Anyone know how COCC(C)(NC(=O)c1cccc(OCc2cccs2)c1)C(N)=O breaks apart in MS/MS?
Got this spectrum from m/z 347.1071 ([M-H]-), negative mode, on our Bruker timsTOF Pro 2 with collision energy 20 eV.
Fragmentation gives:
(347.107; 100)
(250.096; 44)
(176.071; 19)
(206.082; 13)
(207.090; 12)
(272.076; 12)
(174.056; 4)
(329.098; 2)
(205.060; 2)
